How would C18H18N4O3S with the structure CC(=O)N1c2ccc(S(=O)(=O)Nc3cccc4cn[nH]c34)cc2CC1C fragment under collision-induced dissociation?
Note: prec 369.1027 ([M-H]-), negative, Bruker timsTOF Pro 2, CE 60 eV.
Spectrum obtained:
63.9630 3
115.0430 3
131.0482 9
132.0818 7
174.0929 100
190.0880 10
238.0523 6
CCS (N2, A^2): 187.3
